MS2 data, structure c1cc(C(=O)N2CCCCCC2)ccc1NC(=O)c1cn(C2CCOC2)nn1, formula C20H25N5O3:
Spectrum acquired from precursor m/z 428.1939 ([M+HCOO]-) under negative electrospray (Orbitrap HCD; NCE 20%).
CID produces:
44.9977|0.58
61.9878|0.09
217.1338|1.00 = C13H17N2O-
241.1339|0.10
354.1819|0.54
382.1880|0.34 = C20H24N5O3-
